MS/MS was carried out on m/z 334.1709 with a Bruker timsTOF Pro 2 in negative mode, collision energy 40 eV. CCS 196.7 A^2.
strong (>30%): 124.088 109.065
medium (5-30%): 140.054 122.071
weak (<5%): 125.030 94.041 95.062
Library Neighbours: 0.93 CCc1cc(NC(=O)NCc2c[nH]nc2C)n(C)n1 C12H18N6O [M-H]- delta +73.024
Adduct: [M-H]-
Neutral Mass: 335.1780
Formula: C16H25N5OS
Precursor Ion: C16H24N5OS-
Fragments: 140.054 C7H10NS-; 124.088 C6H10N3-; 122.071 C6H8N3-
Smiles: c1(C(C)(C)C)csc(C(C)NC(=O)Nc2cc(CC)nn2C)n1
